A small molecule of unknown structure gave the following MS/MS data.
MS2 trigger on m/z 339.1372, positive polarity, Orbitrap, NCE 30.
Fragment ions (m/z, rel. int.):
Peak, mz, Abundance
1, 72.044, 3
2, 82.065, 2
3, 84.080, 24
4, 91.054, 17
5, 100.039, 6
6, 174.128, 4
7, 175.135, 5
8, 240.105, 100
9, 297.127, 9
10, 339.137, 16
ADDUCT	[M+H]+
FORMULA	C16H22N2O4S
SMILES	CC(=O)NCC(=O)N1CCC(S(=O)(=O)Cc2ccccc2)CC1
